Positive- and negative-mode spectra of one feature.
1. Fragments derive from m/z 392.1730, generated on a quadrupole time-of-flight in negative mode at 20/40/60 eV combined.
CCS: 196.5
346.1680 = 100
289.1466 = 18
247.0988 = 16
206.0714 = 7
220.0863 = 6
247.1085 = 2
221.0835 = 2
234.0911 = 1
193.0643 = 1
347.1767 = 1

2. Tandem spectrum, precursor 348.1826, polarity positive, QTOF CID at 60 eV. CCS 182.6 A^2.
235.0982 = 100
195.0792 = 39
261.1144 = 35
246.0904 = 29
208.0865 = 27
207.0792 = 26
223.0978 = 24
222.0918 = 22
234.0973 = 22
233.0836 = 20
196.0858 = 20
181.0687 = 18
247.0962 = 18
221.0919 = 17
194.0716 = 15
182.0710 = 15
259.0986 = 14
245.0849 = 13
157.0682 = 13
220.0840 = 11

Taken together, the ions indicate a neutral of 347.1748 from 392.1730 as [M+HCOO]-, 347.1753 from 348.1826 as [M+H]+.
Question: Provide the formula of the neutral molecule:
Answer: C20H21N5O
Question: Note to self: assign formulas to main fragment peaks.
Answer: from the [M+HCOO]- precursor, 346.1680 C20H20N5O-; 289.1466 C18H17N4-; 247.0988 C15H11N4-; 220.0863 C14H10N3-; 206.0714 C13H8N3-
Question: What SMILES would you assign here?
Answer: C(#N)c1c(C)cc(N2CCCC(C(=O)NC)C2)n2c1nc1ccccc12
